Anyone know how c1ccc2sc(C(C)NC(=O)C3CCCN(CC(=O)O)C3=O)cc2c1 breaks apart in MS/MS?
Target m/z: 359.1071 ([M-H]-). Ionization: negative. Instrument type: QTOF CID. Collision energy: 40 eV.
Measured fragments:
[m=301.0988;h=21 m=182.0464;h=185[C8H8NO4-] m=176.0539;h=112[C10H10NS-] m=156.0670;h=1000[C7H10NO3-] m=133.0122;h=370[C8H5S-] m=112.0769;h=895[C6H10NO-] m=110.0610;h=305[C6H8NO-] m=108.0453;h=103[C6H6NO-]]
Ion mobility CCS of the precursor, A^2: 186.0
